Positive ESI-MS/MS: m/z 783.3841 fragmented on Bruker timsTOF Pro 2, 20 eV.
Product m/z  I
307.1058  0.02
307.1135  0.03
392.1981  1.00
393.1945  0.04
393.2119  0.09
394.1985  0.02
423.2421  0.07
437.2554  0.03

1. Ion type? [2M+H]+
2. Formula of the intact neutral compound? C23H25N3O3
3. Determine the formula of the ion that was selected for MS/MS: C46H51N6O6+
4. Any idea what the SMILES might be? O=C(Nc1ccccc1C(=O)NC1CCCC1)c1cccc(N2CCCC2=O)c1
5. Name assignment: N-[2-(cyclopentylcarbamoyl)phenyl]-3-(2-oxopyrrolidin-1-yl)benzamide
